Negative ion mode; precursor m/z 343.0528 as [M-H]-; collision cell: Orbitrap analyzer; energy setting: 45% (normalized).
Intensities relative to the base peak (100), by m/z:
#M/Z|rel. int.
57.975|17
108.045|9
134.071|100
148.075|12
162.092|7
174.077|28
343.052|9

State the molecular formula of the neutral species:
C15H13ClN6S
Best-matching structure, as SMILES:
s1c(-c2ccccc2Cl)nn2c(-c3cc(C(C)C)[nH]n3)nnc12
